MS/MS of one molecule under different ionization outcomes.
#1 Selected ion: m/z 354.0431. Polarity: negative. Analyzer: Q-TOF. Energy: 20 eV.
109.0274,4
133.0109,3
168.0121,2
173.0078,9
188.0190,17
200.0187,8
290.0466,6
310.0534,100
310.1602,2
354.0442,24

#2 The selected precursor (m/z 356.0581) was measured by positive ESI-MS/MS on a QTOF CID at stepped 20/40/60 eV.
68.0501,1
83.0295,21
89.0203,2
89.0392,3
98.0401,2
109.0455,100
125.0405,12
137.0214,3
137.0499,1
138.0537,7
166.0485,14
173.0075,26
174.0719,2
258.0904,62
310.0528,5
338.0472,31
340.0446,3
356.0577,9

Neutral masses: 355.0504 from 354.0431 as [M-H]-, 355.0508 from 356.0581 as [M+H]+.
FORMULA: C13H13F4NO4S
FRAGMENTS: from the [M+H]+ precursor, 338.0472 C13H12F4NO3S+, 310.0528 C12H12F4NO2S+, 166.0485 C6H7F3NO+, 138.0537 C5H7F3N+, 109.0455 C4H7F2O+
SMILES: C1C(C(F)(F)F)C(C(=O)O)CN1S(=O)(=O)c1cccc(C)c1F
